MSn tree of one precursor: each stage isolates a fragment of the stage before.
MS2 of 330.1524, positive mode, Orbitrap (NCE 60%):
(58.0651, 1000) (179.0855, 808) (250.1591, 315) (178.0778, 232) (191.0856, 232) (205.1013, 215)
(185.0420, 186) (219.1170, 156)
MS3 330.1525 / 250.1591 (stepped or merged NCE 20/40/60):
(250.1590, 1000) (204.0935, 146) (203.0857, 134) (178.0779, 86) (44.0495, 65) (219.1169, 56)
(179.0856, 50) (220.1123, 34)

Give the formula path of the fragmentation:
C19H24NO2S+, minus CH4O2S gives C18H20N+
Question: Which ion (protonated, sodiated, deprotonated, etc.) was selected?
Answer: [M+H]+
Question: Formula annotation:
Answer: C19H23NO2S
Question: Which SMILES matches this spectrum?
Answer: CN(C)CCCC1c2ccccc2-c2ccccc2CS1(=O)=O
Question: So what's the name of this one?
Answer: 3-(6,6-dioxido-5,7-dihydrodibenzo[c,e]thiepin-5-yl)-N,N-dimethyl-1-propanamine
